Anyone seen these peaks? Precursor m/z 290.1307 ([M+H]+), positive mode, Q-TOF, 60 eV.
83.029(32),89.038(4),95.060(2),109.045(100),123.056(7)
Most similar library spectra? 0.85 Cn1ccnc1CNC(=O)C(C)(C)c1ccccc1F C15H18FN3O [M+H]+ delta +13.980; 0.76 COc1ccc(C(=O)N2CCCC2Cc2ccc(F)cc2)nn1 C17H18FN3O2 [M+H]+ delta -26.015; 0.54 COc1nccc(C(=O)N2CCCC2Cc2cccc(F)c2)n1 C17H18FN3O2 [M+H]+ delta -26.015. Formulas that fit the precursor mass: C9H22Cl2FN5 (-0.7 ppm), C7H18ClF2N7O (+1.7 ppm), C15H16FN3O2 (+2.7 ppm), C12H20ClF4N (+4.8 ppm), C10H19N5O3S (+8.9 ppm); 25 CHNOPSFCl formulas within 10 ppm. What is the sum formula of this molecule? C15H16FN3O2. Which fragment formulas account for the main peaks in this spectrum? 123.056 C6H7N2O+, 109.045 C7H6F+, 89.038 C7H5+. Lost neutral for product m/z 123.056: C9H10FNO. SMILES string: Cc1nc(C(=O)N(C)Cc2ccccc2F)c(=O)[nH]c1C.
